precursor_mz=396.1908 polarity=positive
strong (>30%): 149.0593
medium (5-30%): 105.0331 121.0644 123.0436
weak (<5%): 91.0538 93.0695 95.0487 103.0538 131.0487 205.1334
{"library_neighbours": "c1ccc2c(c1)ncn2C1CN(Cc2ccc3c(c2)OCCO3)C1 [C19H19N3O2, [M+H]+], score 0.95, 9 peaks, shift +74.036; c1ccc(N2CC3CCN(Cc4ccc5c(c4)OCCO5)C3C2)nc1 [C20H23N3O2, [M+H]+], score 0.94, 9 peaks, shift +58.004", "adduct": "[M+H]+", "formula": "C22H25N3O4", "smiles": "O=C(NCc1ccc2c(c1)OCCO2)NC1CCN(C(=O)c2ccccc2)CC1", "instrument": "Orbitrap ID-X", "collision_energy": "NCE 15/20/60 merged"}
